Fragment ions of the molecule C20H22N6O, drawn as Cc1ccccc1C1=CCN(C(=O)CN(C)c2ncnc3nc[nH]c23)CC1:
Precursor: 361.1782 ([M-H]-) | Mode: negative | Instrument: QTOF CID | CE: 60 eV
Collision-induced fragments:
90.009	42
117.020	539
118.028	999
132.031	27
132.044	48
133.042	172
144.031	112
145.039	151
146.047	209
148.063	95
160.063	276
173.035	157
